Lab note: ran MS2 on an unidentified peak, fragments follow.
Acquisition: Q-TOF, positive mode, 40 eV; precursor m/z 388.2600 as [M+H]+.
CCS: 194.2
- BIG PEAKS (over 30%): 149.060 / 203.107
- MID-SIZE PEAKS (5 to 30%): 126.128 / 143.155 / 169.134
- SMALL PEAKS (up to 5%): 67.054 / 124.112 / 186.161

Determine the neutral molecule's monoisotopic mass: 387.2522
Elemental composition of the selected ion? C22H34N3O3+
What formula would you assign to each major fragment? 203.107 C13H15O2+, 169.134 C9H17N2O+, 149.060 C9H9O2+, 143.155 C8H19N2+, 126.128 C8H16N+
What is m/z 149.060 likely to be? C9H9O2+
Neutral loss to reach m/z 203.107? C9H19N3O
Which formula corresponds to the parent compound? C22H33N3O3
Q: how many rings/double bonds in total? 8
Which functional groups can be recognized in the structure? tertiary amine; urea; benzene ring; pyrrolidine
Suggested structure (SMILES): CCCN1CCC(CNC(=O)NC2(c3ccc4c(c3)OCCO4)CCCC2)C1
